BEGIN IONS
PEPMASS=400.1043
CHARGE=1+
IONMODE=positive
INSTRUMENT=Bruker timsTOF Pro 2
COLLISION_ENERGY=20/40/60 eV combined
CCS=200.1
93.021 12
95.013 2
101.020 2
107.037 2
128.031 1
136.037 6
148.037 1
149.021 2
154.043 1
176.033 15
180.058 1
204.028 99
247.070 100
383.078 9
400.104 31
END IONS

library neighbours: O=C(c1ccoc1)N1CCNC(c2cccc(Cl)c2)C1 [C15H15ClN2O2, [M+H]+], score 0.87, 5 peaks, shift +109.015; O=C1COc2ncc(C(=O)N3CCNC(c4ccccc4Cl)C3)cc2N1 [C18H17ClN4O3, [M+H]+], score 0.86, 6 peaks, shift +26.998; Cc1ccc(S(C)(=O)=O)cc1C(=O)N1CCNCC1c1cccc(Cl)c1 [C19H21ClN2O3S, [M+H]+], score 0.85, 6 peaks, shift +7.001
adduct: [M+H]+
candidate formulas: C18H17ClF3N3O2 (+2.2 ppm), C10H22Cl2F3N7S (-4.1 ppm), C17H21NO8S (-4.4 ppm), C21H16ClF2N3O (+5.1 ppm), C10H16ClF6N7O (-9.7 ppm); 174 CHNOPSFCl formulas within 10 ppm
formula: C18H17ClF3N3O2
smiles: O=C(c1ccc(OCC(F)(F)F)nc1)N1CCNCC1c1cccc(Cl)c1
